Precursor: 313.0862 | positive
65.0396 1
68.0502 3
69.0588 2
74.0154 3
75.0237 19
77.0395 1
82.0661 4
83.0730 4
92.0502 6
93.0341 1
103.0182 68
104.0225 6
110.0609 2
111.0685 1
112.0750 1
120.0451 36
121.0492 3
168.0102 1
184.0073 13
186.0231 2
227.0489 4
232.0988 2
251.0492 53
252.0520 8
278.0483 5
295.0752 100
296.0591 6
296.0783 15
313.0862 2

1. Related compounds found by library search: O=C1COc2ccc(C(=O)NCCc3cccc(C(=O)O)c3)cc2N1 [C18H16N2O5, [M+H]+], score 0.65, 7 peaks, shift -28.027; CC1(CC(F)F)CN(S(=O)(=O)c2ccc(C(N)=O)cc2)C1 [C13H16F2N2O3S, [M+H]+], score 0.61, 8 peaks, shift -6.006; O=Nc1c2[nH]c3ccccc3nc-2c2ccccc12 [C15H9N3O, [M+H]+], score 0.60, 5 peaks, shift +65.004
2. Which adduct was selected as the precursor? [M+H]+
3. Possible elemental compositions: C10H18Cl2F4N2 (+1.9 ppm), C13H16N2O5S (+3.0 ppm), C9H10ClFN10 (+8.6 ppm); 67 CHNOPSFCl formulas within 10 ppm
4. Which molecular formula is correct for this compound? C13H16N2O5S
5. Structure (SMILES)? NC(=O)c1ccc(S(=O)(=O)N2CCC(CC(=O)O)C2)cc1
6. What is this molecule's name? 2-[1-(4-carbamoylbenzenesulfonyl)pyrrolidin-3-yl]acetic acid
7. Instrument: Bruker timsTOF Pro 2
8. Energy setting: 20/40/60 eV combined
9. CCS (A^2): 168.0
